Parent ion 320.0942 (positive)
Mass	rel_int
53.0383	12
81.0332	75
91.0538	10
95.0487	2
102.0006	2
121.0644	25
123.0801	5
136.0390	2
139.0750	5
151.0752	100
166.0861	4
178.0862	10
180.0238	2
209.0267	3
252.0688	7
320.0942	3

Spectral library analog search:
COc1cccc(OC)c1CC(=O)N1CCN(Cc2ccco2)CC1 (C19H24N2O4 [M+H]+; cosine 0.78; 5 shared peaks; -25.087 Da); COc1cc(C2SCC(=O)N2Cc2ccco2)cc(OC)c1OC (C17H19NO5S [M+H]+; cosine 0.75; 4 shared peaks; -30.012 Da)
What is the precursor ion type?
[M+H]+
Mass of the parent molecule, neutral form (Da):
319.0878
Molecular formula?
C16H17NO4S
Exercise: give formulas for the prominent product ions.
151.0752 C9H11O2+, 121.0644 C8H9O+, 81.0332 C5H5O+
2D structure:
COc1ccc(OC)c(C2SCC(=O)N2Cc2ccco2)c1
Which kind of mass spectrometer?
Orbitrap ID-X
Collision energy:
stepped or merged NCE 15/20/60
